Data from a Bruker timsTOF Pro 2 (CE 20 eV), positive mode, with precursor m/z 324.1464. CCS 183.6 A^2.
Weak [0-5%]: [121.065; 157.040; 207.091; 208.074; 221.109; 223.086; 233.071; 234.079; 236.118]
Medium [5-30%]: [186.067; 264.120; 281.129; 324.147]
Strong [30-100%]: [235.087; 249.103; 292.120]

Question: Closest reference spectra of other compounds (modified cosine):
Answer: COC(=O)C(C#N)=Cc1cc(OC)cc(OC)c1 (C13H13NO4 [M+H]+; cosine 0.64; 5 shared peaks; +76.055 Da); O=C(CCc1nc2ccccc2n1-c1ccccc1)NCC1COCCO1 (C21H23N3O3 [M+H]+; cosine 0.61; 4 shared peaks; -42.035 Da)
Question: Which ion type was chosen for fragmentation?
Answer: [M+H]+
Question: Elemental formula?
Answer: C17H17N5O2
Question: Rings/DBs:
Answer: 12
Question: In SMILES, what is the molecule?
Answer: COC(C(=O)Nc1cccc(-c2nnnn2C)c1)c1ccccc1
